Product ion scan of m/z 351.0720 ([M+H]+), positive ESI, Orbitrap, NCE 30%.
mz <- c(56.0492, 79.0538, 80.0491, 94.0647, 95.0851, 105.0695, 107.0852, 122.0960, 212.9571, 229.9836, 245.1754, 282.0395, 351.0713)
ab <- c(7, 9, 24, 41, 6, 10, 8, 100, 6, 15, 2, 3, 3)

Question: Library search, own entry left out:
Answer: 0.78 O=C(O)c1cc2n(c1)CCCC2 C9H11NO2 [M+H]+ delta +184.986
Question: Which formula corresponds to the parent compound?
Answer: C17H16ClFN2OS
Question: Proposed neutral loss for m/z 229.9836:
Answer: C8H11N
Question: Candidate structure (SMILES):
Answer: C12CCC(CC1C=NNC(=O)c1sc3cc(F)ccc3c1Cl)C2
